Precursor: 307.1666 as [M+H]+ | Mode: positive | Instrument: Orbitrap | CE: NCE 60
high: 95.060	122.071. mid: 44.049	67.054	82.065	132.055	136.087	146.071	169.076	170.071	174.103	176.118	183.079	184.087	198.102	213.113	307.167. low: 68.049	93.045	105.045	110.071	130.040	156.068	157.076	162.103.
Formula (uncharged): C17H18N6
Precursor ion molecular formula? C17H19N6+
Annotation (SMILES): Cc1cncnc1N1CC2CN(c3cccnc3C#N)CC2C1
Compound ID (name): 3-[5-(5-methylpyrimidin-4-yl)-octahydropyrrolo[3,4-c]pyrrol-2-yl]pyridine-2-carbonitrile
